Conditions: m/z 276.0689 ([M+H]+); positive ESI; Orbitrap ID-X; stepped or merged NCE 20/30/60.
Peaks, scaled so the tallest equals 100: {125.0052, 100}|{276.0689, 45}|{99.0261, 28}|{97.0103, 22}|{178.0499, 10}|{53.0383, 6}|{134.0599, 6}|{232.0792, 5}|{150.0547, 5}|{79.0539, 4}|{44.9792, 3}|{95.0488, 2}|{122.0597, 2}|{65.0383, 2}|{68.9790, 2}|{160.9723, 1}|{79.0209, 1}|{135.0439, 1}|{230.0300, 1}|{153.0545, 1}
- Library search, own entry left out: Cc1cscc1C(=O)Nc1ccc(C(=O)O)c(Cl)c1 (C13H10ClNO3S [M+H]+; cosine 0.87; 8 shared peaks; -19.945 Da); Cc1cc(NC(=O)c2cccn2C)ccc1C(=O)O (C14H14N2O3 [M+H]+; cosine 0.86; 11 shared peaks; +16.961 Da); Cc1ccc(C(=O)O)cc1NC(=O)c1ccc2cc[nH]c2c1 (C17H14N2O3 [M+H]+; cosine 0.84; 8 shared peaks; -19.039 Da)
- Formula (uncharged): C14H13NO3S
- SMILES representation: Cc1cc(NC(=O)c2cscc2C)ccc1C(=O)O
